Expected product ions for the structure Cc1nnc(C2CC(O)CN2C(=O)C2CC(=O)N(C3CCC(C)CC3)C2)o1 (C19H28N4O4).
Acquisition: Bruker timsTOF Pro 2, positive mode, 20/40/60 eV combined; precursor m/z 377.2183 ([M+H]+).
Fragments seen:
84.046=54 C4H6NO+, 85.041=47 C3H5N2O+, 86.061=281 C4H8NO+, 97.102=133 C7H13+, 111.057=199 C5H7N2O+, 126.129=582 C8H16N+, 135.056=130 C7H7N2O+, 142.051=124 C6H8NO3+, 197.093=83 C9H13N2O3+, 252.099=873 C11H14N3O4+
281.126=627 C12H17N4O4+, 377.220=1000 C19H29N4O4+
